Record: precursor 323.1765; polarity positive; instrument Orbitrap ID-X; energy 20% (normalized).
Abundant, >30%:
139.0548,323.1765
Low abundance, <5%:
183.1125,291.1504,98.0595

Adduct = [M+H]+
Candidate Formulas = C17H23FN2O3 (-0.1 ppm), C13H22N8S (+1.3 ppm), C18H27O3P (-1.7 ppm); 14 CHNOPSFCl formulas within 5 ppm
Formula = C17H23FN2O3
Smiles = COc1ccc(CN2CCOC(C(=O)N3CCCC3)C2)cc1F
